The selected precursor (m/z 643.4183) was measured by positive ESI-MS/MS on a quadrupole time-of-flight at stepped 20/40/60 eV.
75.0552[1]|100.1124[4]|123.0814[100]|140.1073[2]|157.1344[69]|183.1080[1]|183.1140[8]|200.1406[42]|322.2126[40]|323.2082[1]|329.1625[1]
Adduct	[2M+H]+
Formula	C17H27N3O3
Smiles	Cc1cc(C(C)NC(=O)NCC(=O)NC2CCCCC2)c(C)o1
